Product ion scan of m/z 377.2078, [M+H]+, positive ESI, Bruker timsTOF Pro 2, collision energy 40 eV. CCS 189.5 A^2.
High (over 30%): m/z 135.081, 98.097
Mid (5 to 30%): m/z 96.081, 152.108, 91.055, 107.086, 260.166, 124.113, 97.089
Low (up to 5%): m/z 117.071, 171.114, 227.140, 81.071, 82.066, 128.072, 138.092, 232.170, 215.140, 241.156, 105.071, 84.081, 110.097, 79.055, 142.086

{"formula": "C20H28N2O5", "smiles": "c1ccc(C)cc1OC(C)C(=O)N1CCCC(N(CC(=O)O)C(C)=O)CC1"}
